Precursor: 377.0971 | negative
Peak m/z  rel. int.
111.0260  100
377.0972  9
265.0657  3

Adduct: [M-H]-
Formula: C18H19FN2O4S
Fragments: 265.0657 C12H13N2O3S-; 111.0260 C6H4FO-
Rdbe: 10
Smiles: c1c(C(N)=O)cc(C)cc1S(=O)(=O)N1CCC(Oc2ccccc2F)C1
Name: 3-{[3-(2-fluorophenoxy)pyrrolidin-1-yl]sulfonyl}-5-methylbenzamide
Instrument: Bruker timsTOF Pro 2
Collision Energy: 20/40/60 eV combined
Ccs: 184.2
